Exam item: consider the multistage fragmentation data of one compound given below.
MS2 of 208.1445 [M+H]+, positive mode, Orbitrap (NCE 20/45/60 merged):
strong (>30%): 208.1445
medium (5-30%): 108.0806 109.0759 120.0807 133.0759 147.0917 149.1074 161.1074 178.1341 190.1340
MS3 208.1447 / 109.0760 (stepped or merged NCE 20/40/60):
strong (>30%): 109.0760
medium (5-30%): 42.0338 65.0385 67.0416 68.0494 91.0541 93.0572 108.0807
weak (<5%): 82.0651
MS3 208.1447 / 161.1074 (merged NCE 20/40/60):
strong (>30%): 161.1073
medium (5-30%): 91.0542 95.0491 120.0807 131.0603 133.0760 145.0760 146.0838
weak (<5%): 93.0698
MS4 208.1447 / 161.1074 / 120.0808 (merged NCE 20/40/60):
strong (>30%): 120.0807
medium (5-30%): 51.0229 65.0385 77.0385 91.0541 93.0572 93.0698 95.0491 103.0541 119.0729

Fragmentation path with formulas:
C11H18N3O+, minus C5H9NO gives C6H9N2+
C11H18N3O+, minus CH5NO gives C10H13N2+, minus C2H3N gives C8H10N+
Formula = C11H17N3O
Smiles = Cn1cnc2c1CCNC21CCOCC1
